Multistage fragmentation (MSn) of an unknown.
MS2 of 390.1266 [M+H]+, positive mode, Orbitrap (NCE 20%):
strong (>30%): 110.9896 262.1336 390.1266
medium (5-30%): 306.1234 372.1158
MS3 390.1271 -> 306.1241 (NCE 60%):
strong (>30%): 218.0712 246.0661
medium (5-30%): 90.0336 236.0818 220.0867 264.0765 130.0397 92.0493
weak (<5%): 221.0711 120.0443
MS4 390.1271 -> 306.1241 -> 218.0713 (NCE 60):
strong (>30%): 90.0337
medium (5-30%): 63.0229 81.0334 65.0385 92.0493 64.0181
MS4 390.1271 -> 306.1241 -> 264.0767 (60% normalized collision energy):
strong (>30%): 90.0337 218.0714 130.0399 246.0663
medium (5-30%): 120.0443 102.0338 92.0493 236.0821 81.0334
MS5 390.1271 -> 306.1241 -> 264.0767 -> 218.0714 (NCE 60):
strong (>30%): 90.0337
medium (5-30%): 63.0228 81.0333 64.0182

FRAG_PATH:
C22H20N3O2S+ -(C4H4S)-> C18H16N3O2+ -(C4H8O2)-> C14H8N3+
C22H20N3O2S+ -(C4H4S)-> C18H16N3O2+ -(C3H6)-> C15H10N3O2+ -(CH2O2)-> C14H8N3+
- Composition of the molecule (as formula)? C22H19N3O2S
- What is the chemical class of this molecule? Benzene and substituted derivatives / Anilides
- Annotation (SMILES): CC(C)c1ccc(NC(=O)c2cccs2)c(-c2nc3ccccc3[nH]c2=O)c1
